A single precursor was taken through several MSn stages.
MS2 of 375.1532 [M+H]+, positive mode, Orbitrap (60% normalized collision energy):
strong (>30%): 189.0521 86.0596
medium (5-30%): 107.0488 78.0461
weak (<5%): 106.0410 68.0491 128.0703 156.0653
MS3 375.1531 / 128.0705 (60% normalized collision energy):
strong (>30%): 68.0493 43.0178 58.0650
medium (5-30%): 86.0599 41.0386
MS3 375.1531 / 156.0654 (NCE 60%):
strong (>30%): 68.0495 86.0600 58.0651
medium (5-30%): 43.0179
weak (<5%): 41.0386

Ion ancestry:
C17H22F3N2O4+, minus C11H12F3NO2 gives C6H10NO2+
C17H22F3N2O4+, minus C10H12F3NO gives C7H10NO3+
FORMULA	C17H21F3N2O4
SMILES	CC(=O)N1CC(O)CC1C(=O)N(C)Cc1ccc(OCC(F)(F)F)cc1
